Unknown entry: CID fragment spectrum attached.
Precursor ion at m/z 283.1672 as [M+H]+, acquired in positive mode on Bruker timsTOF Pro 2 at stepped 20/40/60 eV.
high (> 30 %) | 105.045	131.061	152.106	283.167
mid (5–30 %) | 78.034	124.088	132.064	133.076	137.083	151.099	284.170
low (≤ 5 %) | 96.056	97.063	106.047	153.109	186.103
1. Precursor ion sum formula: C15H19N6+
2. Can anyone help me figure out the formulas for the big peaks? 152.106 C7H12N4+, 151.099 C7H11N4+, 133.076 C8H9N2+, 131.061 C8H7N2+, 105.045 C6H5N2+
3. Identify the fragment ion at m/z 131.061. C8H7N2+
4. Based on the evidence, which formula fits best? C15H18N6
5. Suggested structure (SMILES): CCc1nnc2n1CCN(Cc1cn3ccccc3n1)C2
